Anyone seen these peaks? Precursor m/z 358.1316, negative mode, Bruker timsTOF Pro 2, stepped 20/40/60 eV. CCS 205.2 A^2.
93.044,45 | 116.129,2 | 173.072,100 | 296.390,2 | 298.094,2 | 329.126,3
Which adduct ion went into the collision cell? [M-H]-. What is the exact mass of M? 359.1382. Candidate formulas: C20H17N5O2 (+1.8 ppm), C19H22ClN3O2 (-3.3 ppm), C11H23ClFN5O5 (+4.7 ppm), C14H28Cl2FN3S (+6.6 ppm); 68 CHNOPSFCl formulas within 10 ppm. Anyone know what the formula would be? C20H17N5O2. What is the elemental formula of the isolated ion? C20H16N5O2-. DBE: 15. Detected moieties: amide; benzene ring; pyridine; pyrazole. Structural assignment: c1cc(NC(=O)c2cnn(-c3ccccn3)c2C)cc2oc(C3CC3)nc12.
